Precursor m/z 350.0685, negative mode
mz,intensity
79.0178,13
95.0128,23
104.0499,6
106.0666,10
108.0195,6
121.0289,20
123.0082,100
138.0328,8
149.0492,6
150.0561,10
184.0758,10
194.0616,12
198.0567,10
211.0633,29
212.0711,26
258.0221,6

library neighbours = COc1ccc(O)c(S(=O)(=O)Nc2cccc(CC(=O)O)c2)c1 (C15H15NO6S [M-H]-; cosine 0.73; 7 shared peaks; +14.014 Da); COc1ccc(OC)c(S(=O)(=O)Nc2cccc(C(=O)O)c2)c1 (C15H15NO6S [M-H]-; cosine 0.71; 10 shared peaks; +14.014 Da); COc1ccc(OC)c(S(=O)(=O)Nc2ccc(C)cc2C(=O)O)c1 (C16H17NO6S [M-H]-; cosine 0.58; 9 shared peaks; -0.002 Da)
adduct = [M-H]-
formula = C16H17NO6S
fragments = 258.0221 C13H8NO3S-, 150.0561 C8H8NO2-, 149.0492 C8H7NO2-, 121.0289 C7H5O2-, 106.0666 C7H8N-, 104.0499 C7H6N-
groups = carboxylic acid; methoxy; aniline nitrogen; sulfonamide; benzene ring
smiles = COc1ccc(OC)c(S(=O)(=O)Nc2ccc(CC(=O)O)cc2)c1
instrument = Bruker timsTOF Pro 2
collision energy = 60 eV
ccs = 179.7
